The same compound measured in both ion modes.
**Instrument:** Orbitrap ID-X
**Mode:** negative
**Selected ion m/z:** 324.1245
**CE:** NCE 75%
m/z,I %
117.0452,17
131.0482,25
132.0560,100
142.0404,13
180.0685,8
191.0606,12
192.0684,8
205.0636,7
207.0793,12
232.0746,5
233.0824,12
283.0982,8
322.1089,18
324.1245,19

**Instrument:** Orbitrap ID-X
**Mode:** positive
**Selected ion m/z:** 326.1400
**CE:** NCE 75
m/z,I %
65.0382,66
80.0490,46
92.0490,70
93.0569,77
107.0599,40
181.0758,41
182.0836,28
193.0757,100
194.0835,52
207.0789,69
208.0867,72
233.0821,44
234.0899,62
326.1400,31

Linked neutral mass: 325.1318 from 324.1245 as [M-H]-, 325.1327 from 326.1400 as [M+H]+
1. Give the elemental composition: C20H15N5
2. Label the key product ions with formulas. from the [M-H]- precursor, 207.0793 C13H9N3-, 191.0606 C13H7N2-, 132.0560 C7H6N3-, 131.0482 C7H5N3-, 117.0452 C7H5N2-
3. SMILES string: c1cc(Nc2nc3ccccc3[nH]2)cc(-c2nc3ccccc3[nH]2)c1
